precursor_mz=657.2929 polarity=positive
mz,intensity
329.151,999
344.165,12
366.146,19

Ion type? [2M+H]+
Q: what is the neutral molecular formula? C18H20N2O4
Identify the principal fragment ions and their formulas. 329.151 C18H21N2O4+
Instrument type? Bruker timsTOF Pro 2
Collision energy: 20 eV
CCS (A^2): 242.4
